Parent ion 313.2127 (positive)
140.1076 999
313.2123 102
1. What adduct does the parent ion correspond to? [M+H]+
2. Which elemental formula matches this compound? C16H28N2O4
3. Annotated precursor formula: C16H29N2O4+
4. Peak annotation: 140.1076 C8H14NO+
5. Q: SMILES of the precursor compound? O=C(N1CCCC(OCCO)C1)C1(N2CCOCC2)CCC1
6. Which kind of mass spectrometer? Bruker timsTOF Pro 2
7. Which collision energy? 20 eV
8. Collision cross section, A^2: 166.7
